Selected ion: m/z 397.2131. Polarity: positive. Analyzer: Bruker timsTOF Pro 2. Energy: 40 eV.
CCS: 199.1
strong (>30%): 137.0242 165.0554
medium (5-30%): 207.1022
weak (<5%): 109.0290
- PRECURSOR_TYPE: [M+H]+
- Molecule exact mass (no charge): 396.2049
- Assigned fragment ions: 207.1022 C12H15O3+; 165.0554 C9H9O3+
- Formula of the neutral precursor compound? C23H28N2O4
- Compute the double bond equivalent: 11
- Annotated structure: CCCOc1ccc(C(=O)N2CCCN(C(C)=O)c3ccccc32)cc1OCC
